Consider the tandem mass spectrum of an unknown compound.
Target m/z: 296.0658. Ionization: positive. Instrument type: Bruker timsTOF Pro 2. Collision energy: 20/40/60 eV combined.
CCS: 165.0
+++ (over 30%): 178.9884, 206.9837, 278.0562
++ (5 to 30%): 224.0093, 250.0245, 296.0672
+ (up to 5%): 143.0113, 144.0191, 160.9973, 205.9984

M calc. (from [M+H]+): 296.0658 - 1.0073 = 295.0585 Da
Elemental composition C12H13ClF3NO2 (-0.6 ppm, RDBE 5), picked from 49 formulas within 10 ppm.
Peak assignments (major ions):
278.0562 C12H12ClF3NO+, loss of water (H2O)
250.0245 C10H8ClF3NO+, loss of C2H6O
224.0093 C8H6ClF3NO+, loss of C4H8O
206.9837 C8H3ClF3O+, loss of C4H11NO
Each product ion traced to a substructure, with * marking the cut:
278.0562 *CCC(C)NC(=O)c1cc(Cl)cc(C(F)(F)F)c1
250.0245 *C(C)NC(=O)c1cc(Cl)cc(C(F)(F)F)c1
224.0093 *NC(=O)c1cc(Cl)cc(C(F)(F)F)c1
206.9837 *C(=O)c1cc(Cl)cc(C(F)(F)F)c1
The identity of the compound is CC(CCO)NC(=O)c1cc(Cl)cc(C(F)(F)F)c1, formula C12H13ClF3NO2.
